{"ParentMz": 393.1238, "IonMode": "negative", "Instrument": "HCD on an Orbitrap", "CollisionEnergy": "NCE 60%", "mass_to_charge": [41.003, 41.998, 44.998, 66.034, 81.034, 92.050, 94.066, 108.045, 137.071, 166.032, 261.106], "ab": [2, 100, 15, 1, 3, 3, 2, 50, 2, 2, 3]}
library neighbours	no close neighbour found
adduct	[M+HCOO]-
neutral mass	348.1256
candidate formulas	C16H20N4O3S (0.0 ppm), C15H22ClFN2O4 (+1.1 ppm), C17H13FN8 (+2.5 ppm), C13H27ClFO5P (-3.6 ppm), C13H18F6N2O2 (-4.7 ppm); 44 CHNOPSFCl formulas within 5 ppm
formula	C16H20N4O3S
diagnostic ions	41.998 = cyanate
smiles	CC(Cc1ccsc1)NC(=O)NCc1cn(C2CC2)c(=O)[nH]c1=O
